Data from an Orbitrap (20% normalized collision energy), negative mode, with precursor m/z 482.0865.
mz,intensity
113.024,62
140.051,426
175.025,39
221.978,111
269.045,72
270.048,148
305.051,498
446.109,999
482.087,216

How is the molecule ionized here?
[M+Cl]-
Empirical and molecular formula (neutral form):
C22H23ClFN3O2S
Structure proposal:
CC(C)(C)c1nc(-c2cccc(Cl)c2)c(CNC(=O)Nc2ccc(CO)c(F)c2)s1
